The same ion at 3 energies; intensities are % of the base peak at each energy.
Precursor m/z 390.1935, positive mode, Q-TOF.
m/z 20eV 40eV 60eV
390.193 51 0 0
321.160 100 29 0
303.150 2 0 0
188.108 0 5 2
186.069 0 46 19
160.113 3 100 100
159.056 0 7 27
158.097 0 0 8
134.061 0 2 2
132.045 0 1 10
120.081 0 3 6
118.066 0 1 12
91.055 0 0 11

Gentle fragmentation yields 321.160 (C20H21N2O2+) as the main ion, while stronger fragmentation makes 160.113 (C11H14N+) the main ion.
Adduct: [M+H]+
Fragments: 321.160 C20H21N2O2+, 160.113 C11H14N+, 159.056 C9H7N2O+, 132.045 C8H6NO+, 118.066 C8H8N+, 91.055 C7H7+
Formula: C22H23N5O2
Smiles: C1CCN(c2ccc(C)cc2)C(=O)C1NC(=O)c1ccccc1Cn1cncn1
Name: N-[1-(4-methylphenyl)-2-oxopiperidin-3-yl]-2-[(1H-1,2,4-triazol-1-yl)methyl]benzamide
